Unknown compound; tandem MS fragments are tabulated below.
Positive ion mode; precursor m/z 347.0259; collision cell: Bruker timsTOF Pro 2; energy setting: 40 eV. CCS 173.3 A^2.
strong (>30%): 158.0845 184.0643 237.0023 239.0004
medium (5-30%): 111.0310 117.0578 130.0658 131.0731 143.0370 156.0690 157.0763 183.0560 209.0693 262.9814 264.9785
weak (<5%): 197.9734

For [M+H]+ the neutral molecule weighs 347.0259 - 1.0073 = 346.0186.
Elemental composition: C13H11BrN6O, +2.5 ppm, RDBE 11.
Can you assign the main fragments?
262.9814 C11H8BrN2O+, loss of C2H4N4
237.0023 C10H10BrN2+, loss of C3H2N4O
183.0560 C11H7N2O+, loss of C2H5BrN4
158.0845 C10H10N2+, loss of C3H2BrN4O
157.0763 C10H9N2+, loss of C3H3BrN4O
156.0690 C10H8N2+, loss of C3H4BrN4O
111.0310 C3H3N4O+, loss of C10H9BrN2
Interpreted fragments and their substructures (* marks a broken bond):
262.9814 *C(=O)c1cc(C)n(-c2ccc(Br)cc2)n1
237.0023 *c1cc(C)n(-c2ccc(Br)cc2)n1
183.0560 *C(=O)c1cc(C)n(-c2ccc(*)cc2)n1
158.0845 *c1ccc(-n2nc(*)cc2C)cc1
Record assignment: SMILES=Cc1cc(C(=O)Nc2nnc[nH]2)nn1-c1ccc(Br)cc1; formula=C13H11BrN6O
